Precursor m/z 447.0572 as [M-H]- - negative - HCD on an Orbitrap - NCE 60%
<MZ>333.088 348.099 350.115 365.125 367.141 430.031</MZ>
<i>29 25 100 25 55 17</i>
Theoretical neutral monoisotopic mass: 448.0663
Can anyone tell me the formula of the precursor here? C20H15N8Se-
What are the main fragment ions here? 430.031 C20H12N7Se-
Formula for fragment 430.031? C20H12N7Se-
Observed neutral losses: H3N (ammonia) to 430.031
Neutral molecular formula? C20H16N8Se
Unsaturation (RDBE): 17
Enter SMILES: c12ccc(C(=N)N)cc1[nH]c(-c1ccc(-c3nc4ccc(C(=N)N)cc4[nH]3)[se]1)n2
